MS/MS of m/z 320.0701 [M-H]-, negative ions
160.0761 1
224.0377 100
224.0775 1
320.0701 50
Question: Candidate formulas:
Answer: C15H16FN3S2 (+1.3 ppm), C14H15N3O4S (-3.0 ppm), C22H11NO2 (-5.0 ppm); 34 CHNOPSFCl formulas within 5 ppm
Question: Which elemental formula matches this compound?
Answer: C14H15N3O4S
Question: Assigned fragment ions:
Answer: 224.0377 C10H10NO3S-
Question: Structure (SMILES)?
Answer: C1CC(=O)N(c2ccc(S(=O)(=O)Nc3cc(C)on3)cc2)C1
Question: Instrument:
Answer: Orbitrap ID-X
Question: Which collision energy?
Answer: 20% (normalized)
